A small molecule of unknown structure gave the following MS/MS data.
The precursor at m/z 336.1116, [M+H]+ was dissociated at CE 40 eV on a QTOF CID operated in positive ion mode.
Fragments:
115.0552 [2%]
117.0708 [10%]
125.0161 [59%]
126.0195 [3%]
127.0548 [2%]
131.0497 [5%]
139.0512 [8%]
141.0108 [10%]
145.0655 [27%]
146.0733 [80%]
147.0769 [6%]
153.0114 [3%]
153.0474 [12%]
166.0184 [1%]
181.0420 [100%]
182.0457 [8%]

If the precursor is [M+H]+, then M = 336.1116 - 1.0073 = 335.1043 Da.
Taking C16H18ClN3O3 from the 73 candidates at 10 ppm (+2.0 ppm error, RDBE 9).
Main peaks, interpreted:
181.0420 C10H10ClO+, loss of C6H9N3O2
153.0474 C9H10Cl+, loss of C7H9N3O3
145.0655 C10H9O+, loss of C6H10ClN3O2
141.0108 C7H6ClO+, loss of C9H13N3O2
131.0497 C9H7O+, loss of C7H12ClN3O2
125.0161 C7H6Cl+, loss of C9H13N3O3; chlorobenzyl
117.0708 C9H9+, loss of C7H10ClN3O3
Observed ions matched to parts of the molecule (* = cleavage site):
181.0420 *C1CCCOc2cc(Cl)ccc21
145.0655 *c1ccc2c(c1)OCCCC2*
141.0108 *COc1cc(Cl)ccc1*
The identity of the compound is n1c(C)noc1CCC(=O)NC1CCCOc2cc(Cl)ccc21, formula C16H18ClN3O3.
